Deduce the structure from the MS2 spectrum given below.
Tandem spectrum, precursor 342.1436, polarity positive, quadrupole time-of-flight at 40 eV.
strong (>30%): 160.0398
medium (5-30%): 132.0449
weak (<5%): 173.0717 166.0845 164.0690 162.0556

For [M+H]+ the neutral molecule weighs 342.1436 - 1.0073 = 341.1363.
Of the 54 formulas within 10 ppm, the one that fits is C16H18F3N3O2 (+3.6 ppm, RDBE 8).
Which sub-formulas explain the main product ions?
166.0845 C7H11F3N+, loss of C9H8N2O2
160.0398 C9H6NO2+, loss of C7H13F3N2
132.0449 C8H6NO+, loss of C8H13F3N2O
Explained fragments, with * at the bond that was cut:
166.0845 *CC1CCN(CC(F)(F)F)C1
160.0398 *C(=O)c1cccc2oc(C)nc12
132.0449 *c1cccc2oc(C)nc12
This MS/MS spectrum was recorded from Cc1nc2c(C(=O)NCC3CCN(CC(F)(F)F)C3)cccc2o1, which has the formula C16H18F3N3O2.
Any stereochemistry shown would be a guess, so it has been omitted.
